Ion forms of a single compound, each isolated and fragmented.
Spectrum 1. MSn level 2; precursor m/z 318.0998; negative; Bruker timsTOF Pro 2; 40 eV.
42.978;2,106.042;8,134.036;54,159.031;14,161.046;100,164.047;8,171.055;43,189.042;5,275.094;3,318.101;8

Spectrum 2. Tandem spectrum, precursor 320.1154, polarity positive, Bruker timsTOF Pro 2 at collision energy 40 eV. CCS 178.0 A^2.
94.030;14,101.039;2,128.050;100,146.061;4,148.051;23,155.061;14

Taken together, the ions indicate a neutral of 319.1071 from 318.0998 as [M-H]-; 319.1081 from 320.1154 as [M+H]+.
- What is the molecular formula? C17H13N5O2
- Formula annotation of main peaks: from the [M-H]- precursor, 189.042 C8H5N4O2-, 171.055 C10H7N2O-, 161.046 C7H5N4O-, 134.036 C6H4N3O-, 106.042 C5H4N3-
- Which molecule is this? N-{[3-(furan-2-yl)-1H-1,2,4-triazol-5-yl]methyl}quinoline-2-carboxamide
- SMILES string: O=C(NCc1nc(-c2ccco2)n[nH]1)c1ccc2ccccc2n1
